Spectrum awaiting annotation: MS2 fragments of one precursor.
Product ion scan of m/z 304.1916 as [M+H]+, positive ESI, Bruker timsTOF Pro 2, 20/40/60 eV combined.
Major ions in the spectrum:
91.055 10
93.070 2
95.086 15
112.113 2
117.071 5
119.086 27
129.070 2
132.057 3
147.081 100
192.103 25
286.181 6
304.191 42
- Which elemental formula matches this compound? C18H25NO3
- Can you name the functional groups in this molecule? amide; alcohol; benzene ring
- Proposed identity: N-[3-(hydroxymethyl)cyclohexyl]-6-methyl-3,4-dihydro-2H-1-benzopyran-2-carboxamide
- Suggested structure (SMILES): Cc1ccc2c(c1)CCC(C(=O)NC1CCCC(CO)C1)O2
